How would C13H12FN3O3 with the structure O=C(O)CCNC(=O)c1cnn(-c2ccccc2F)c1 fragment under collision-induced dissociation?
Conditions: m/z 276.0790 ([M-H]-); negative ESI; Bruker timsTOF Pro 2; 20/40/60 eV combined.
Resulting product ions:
**Abundant (30-100%)** 134.042	141.046 [C9H5N2-]	161.052 [C9H6FN2-]	177.047	204.057	276.079 [C13H11FN3O3-]
**Low abundance (0-5%)** 90.035	110.041	114.035	135.037
